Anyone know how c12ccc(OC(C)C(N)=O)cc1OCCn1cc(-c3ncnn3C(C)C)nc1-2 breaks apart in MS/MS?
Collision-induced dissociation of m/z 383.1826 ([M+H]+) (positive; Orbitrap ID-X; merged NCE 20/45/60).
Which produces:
msms:
  - peak_mz: 383.1830
    height: 58
    assignment: "C19H23N6O3+"
  - peak_mz: 341.1367
    height: 22
    assignment: "C16H17N6O3+"
  - peak_mz: 312.1467
    height: 3
    assignment: "C16H18N5O2+"
  - peak_mz: 270.0995
    height: 100
    assignment: "C13H12N5O2+"
  - peak_mz: 269.0918
    height: 12
  - peak_mz: 242.0936
    height: 15
    assignment: "C13H12N3O2+"
  - peak_mz: 241.0963
    height: 3
    assignment: "C14H13N2O2+"
  - peak_mz: 228.0885
    height: 4
  - peak_mz: 215.0822
    height: 8
  - peak_mz: 213.1016
    height: 7
    assignment: "C13H13N2O+"
  - peak_mz: 212.0937
    height: 14
  - peak_mz: 200.0935
    height: 16
    assignment: "C10H10N5+"
  - peak_mz: 172.0873
    height: 2
